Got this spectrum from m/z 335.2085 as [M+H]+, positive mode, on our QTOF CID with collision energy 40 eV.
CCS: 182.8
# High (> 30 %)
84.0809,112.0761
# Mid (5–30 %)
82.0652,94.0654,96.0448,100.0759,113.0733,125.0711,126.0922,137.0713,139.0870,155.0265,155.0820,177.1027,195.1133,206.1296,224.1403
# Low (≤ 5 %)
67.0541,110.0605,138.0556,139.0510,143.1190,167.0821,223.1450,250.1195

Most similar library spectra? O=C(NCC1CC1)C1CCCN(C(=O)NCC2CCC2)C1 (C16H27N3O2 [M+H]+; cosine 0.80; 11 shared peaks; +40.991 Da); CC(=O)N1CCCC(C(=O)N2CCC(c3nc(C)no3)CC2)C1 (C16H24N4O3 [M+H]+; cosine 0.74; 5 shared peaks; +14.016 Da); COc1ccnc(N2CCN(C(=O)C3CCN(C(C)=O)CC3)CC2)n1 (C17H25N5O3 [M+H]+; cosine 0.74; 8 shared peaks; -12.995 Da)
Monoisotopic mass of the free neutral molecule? 334.2005
MolecularFormula: C17H26N4O3
Give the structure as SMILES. Cc1cc(CNC(=O)C2CCCN(C(=O)NC3CCCC3)C2)no1
